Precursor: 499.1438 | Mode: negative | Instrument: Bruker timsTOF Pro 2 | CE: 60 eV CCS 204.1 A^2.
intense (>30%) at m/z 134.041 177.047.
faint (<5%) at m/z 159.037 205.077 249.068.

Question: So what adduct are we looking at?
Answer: [2M-H]-
Question: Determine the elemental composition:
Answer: C12H11FN2O3
Question: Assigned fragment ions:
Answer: 249.068 C12H10FN2O3-, 177.047 C9H6FN2O-, 134.041 C8H5FN-
Question: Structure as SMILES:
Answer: O=C(O)CCNC(=O)c1cc2c(F)cccc2[nH]1
